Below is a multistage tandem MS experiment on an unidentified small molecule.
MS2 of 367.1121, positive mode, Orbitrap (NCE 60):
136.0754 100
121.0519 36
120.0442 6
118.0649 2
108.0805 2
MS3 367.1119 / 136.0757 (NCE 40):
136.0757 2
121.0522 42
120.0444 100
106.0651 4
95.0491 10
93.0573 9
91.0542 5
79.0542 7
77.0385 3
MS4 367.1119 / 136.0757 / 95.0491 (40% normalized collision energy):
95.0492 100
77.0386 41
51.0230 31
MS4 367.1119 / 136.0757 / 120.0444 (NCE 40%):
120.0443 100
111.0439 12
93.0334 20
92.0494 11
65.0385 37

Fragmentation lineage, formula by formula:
C17H20FN2O4S+, minus C9H10FNO3S gives C8H10NO+, minus C2H3N gives C6H7O+
C17H20FN2O4S+, minus C9H10FNO3S gives C8H10NO+, minus CH4 gives C7H6NO+
1. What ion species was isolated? [M+H]+
2. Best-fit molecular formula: C17H19FN2O4S
3. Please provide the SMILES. CCNC(=O)CN(c1ccccc1OC)S(=O)(=O)c1ccc(F)cc1
